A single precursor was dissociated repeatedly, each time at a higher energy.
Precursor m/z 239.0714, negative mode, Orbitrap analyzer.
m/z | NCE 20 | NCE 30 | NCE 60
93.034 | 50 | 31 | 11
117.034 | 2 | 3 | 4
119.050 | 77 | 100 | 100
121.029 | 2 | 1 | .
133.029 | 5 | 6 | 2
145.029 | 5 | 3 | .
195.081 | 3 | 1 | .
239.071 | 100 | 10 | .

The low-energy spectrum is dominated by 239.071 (C15H11O3-), the high-energy spectrum by 119.050 (C8H7O-).
{"adduct": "[M-H]-", "fragments": "119.050 C8H7O-; 93.034 C6H5O-", "formula": "C15H12O3", "name": "2-hydroxyflavanone", "smiles": "O=C1CC(O)(c2ccccc2)Oc2ccccc21"}
